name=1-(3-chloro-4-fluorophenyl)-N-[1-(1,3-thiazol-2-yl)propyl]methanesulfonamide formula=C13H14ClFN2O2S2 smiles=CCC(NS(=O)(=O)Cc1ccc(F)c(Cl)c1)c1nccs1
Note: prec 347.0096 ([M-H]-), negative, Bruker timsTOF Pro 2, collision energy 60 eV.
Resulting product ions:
30-100%: 83.991 [C3H2NS-]
5-30%: 63.963 [O2S-], 64.970 [HO2S-]
0-5%: 140.041 [C6H8N2S-]
